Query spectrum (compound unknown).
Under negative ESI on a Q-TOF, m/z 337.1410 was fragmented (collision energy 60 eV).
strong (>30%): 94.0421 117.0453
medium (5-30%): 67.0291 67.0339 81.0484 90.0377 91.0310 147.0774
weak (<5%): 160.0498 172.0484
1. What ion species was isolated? [M-H]-
2. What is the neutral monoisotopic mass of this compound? 338.1491
3. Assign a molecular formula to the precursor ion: C17H17N6O2-
4. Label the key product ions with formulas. 117.0453 C7H5N2-; 94.0421 C4H4N3-; 91.0310 C5H3N2-
5. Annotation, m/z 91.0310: C5H3N2-
6. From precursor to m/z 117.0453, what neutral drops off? C10H12N4O2
7. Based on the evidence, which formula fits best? C17H18N6O2
8. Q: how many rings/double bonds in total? 12
9. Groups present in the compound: amide; pyridine; imidazole; pyrimidine
10. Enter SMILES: c1(NC2COCCC2NC(=O)c2ccn3cncc3c2)ccncn1
